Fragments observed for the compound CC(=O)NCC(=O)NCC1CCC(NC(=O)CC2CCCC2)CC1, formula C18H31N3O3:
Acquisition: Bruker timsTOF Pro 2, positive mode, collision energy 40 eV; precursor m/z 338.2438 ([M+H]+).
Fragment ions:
Strong, >30%: 95.0858 112.1124 128.1076 169.1344
Medium, 5-30%: 83.0856 87.0553 100.0396 222.1863 239.2128
CCS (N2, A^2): 184.3
